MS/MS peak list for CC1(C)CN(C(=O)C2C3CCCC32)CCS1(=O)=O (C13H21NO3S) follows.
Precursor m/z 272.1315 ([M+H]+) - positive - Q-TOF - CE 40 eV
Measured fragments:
S (30-100%): [79.0544 [C6H7+]	81.0699 [C6H9+]	109.0650 [C7H9O+]]
M (5-30%): [77.0379 [C6H5+]]
